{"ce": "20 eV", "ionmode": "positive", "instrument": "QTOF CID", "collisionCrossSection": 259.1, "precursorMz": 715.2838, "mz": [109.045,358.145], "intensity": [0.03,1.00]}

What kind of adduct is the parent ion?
[2M+H]+
Composition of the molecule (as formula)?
C20H20FNO4
MS2 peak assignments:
358.145 C20H21FNO4+
What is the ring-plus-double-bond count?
11
